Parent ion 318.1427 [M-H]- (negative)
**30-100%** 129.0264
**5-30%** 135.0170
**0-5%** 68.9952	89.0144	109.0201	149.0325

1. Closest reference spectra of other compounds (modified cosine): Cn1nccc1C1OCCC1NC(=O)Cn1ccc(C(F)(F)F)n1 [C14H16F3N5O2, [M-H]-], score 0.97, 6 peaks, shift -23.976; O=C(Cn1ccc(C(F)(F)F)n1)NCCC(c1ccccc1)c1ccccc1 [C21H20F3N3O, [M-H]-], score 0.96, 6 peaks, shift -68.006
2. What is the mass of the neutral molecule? 319.1508
3. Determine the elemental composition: C14H20F3N3O2
4. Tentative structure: CC1(C)CC(NC(=O)Cn2ccc(C(F)(F)F)n2)C(C)(C)O1
5. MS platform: Orbitrap ID-X
6. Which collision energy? 45% (normalized)
